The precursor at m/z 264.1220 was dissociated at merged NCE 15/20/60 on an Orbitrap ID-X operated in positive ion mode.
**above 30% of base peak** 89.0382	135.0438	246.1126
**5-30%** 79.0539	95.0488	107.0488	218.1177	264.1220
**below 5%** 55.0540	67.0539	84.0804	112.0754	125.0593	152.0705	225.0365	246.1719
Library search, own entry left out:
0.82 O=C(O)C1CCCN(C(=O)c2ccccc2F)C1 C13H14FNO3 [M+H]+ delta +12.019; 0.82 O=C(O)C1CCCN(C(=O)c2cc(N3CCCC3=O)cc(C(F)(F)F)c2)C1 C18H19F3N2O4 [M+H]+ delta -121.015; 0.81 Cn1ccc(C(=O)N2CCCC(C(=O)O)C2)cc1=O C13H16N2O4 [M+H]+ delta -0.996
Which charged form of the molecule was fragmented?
[M+H]+
So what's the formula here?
C14H17NO4
Which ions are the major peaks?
246.1126 C14H16NO3+; 135.0438 C8H7O2+; 89.0382 C7H5+
Contained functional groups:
carboxylic acid, amide, alcohol, benzene ring
Annotation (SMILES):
O=C(NCC1(C(=O)O)CCC1)c1ccc(CO)cc1
